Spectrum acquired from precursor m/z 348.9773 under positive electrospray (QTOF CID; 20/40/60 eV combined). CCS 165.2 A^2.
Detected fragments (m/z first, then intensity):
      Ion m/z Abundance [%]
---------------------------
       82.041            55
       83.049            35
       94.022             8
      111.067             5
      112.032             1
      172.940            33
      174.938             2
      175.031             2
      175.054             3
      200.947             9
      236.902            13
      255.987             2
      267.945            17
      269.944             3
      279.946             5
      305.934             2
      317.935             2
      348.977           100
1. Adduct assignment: [M+H]+
2. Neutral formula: C10H10BrFN4O2S
3. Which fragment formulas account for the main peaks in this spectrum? 279.946 C8H8BrFNO2S+; 267.945 C7H8BrFNO2S+; 236.902 C6H3BrFO2S+; 172.940 C6H3BrF+; 94.022 C6H3F+
4. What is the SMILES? CN(Cc1nnc[nH]1)S(=O)(=O)c1cc(F)ccc1Br
5. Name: 2-bromo-5-fluoro-N-methyl-N-[(4H-1,2,4-triazol-3-yl)methyl]benzene-1-sulfonamide
